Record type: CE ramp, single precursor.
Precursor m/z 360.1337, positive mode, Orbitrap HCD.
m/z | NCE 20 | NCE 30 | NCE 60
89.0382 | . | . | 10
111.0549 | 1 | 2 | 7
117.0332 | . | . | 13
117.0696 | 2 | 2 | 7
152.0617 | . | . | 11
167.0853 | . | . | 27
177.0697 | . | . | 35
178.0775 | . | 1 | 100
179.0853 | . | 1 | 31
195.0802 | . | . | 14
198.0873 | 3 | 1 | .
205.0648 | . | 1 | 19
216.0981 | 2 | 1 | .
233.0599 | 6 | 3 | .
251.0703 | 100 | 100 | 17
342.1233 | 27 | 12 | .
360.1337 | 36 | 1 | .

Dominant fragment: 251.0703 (C16H11O3+) at low energy, 178.0775 (C14H10+) at high energy.
1. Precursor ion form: [M+H]+
2. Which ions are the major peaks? 342.1233 C21H16N3O2+, 251.0703 C16H11O3+, 205.0648 C15H9O+, 195.0802 C14H11O+, 179.0853 C14H11+, 178.0775 C14H10+, 177.0697 C14H9+, 167.0853 C13H11+
3. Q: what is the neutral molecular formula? C21H17N3O3
4. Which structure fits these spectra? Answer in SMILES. O=C(NCc1ncccn1)c1ccc2c(c1)CC(c1ccccc1)OC2=O
